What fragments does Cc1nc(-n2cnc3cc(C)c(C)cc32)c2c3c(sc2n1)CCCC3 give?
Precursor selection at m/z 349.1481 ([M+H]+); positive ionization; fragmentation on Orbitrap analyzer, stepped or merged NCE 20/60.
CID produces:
above 30% of base peak: 203.0636 [C11H11N2S+]; 349.1478 [C20H21N4S+]. 5-30%: 147.0914 [C9H11N2+]; 176.0527; 321.1166 [C18H17N4S+]. below 5%: 175.0322 [C9H7N2S+]; 178.0684; 306.0933 [C17H14N4S+].
